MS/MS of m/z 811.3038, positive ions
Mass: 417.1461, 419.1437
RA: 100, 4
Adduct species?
[2M+Na]+
Neutral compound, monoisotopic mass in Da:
394.1560
Proposed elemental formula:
C22H23ClN4O
Which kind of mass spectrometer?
Bruker timsTOF Pro 2
Collision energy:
60 eV
Collision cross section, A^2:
271.7
